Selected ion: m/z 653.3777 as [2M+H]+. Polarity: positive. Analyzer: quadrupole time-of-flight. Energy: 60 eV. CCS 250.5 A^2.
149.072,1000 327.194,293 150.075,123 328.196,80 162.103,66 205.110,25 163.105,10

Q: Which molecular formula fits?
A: C17H22N6O
Q: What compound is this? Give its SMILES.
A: O=C(NCc1nnc(C2CC2)n1C1CC1)c1cnn2c1CCCC2
